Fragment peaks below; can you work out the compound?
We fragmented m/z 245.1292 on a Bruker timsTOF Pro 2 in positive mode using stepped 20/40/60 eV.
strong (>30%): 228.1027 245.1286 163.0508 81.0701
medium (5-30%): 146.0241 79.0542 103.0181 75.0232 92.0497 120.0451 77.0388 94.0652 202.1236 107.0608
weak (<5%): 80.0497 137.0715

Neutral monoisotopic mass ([M+H]+): 245.1292 - 1.0073 = 244.1219 Da
There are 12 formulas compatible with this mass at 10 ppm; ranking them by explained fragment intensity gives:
C14H16N2O2 +3.1 ppm, 100%
C7H16N8S +0.2 ppm, 78%
C9H17ClN6 +6.6 ppm, 68%
C6H18ClFN6O +1.9 ppm, 46%
m/z 202.1236 unexplained by C7H16N8S; explained by C14H16N2O2 as C13H16NO+.
C14H16N2O2 explains the most fragment signal, so it is taken as the formula (+3.1 ppm, 8 rings plus double bonds).
Explaining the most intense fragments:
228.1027 C14H14NO2+, loss of ammonia (H3N)
163.0508 C8H7N2O2+, loss of C6H10
146.0241 C8H4NO2+, loss of C6H13N
103.0181 C7H3O+, loss of C7H14N2O
81.0701 C6H9+, loss of C8H8N2O2
79.0542 C6H7+, loss of C8H10N2O2
75.0232 C6H3+, loss of C8H14N2O2
Matched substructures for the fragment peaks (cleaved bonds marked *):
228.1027 *C(=O)c1cccc(NC(=O)C2CC=CCC2)c1
163.0508 *C(=O)Nc1cccc(C(N)=O)c1
146.0241 *C(=O)Nc1cccc(C(*)=O)c1
103.0181 *C(=O)c1cccc(*)c1
Confirmed: NC(=O)c1cccc(NC(=O)C2CC=CCC2)c1 (C14H16N2O2).
